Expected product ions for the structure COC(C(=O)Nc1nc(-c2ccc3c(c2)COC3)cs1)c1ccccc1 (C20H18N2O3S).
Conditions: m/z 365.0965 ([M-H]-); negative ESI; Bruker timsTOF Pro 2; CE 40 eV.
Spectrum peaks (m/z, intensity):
mz	relative abundance %	Ion
158.061	2.0
175.021	18.4
189.067	89.2
215.027	8.1
216.037	73.2	C11H8N2OS-
217.043	100.0	C11H9N2OS-
243.028	6.1
365.097	20.8	C20H17N2O3S-
